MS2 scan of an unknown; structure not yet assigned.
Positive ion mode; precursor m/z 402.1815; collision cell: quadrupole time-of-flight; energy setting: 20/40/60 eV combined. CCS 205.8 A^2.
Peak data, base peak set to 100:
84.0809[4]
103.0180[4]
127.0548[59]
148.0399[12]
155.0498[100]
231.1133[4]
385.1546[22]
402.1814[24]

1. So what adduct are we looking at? [M+H]+
2. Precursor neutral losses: H3N (ammonia) to 385.1546
3. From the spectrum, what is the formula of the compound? C24H23N3O3
4. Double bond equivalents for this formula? 15
5. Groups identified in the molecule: amide, benzene ring, piperidine
6. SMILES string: O=C(c1ccc(C(N)=O)cc1)N1CCCC(NC(=O)c2ccc3ccccc3c2)C1
